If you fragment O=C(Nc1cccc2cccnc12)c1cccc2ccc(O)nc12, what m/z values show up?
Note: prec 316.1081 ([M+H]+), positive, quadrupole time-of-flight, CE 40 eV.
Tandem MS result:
- large: 172.0400 [C10H6NO2+]
- medium: 116.0499 [C8H6N+] / 144.0448 [C9H6NO+]
- small: 89.0392 / 298.0981 [C19H12N3O+]
